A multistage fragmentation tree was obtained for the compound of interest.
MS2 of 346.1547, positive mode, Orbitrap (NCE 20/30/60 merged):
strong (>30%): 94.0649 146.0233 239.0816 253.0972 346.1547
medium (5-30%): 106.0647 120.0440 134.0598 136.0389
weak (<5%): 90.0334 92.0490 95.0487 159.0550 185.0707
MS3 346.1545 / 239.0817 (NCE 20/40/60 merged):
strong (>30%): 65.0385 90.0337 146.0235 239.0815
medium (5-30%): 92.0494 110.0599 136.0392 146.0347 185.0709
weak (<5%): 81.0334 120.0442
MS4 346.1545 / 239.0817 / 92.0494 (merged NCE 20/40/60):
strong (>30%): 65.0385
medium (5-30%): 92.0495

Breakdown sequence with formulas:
C21H20N3O2+, minus C7H9N gives C14H11N2O2+, minus C8H5NO2 gives C6H6N+
ADDUCT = [M+H]+
FORMULA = C21H19N3O2
SMILES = CN(C(=O)c1cccc(NC(=O)Nc2ccccc2)c1)c1ccccc1
